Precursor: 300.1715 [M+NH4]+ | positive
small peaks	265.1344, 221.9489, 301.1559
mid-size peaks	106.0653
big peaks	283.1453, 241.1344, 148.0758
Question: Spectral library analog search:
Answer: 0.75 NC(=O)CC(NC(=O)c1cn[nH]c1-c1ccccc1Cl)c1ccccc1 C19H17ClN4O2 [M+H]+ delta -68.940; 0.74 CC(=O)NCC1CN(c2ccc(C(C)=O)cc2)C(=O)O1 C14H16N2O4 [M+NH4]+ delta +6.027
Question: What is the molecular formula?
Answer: C17H18N2O2
Question: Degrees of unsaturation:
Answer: 10
Question: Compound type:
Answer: Benzene and substituted derivatives / Diphenylmethanes
Question: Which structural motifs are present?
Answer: amide, benzene ring
Question: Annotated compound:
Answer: 4',4''-Methylenebis(acetanilide)
Question: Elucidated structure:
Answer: CC(=O)Nc1ccc(Cc2ccc(NC(C)=O)cc2)cc1
Question: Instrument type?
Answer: Orbitrap ID-X
Question: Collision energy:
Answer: 15% (normalized)
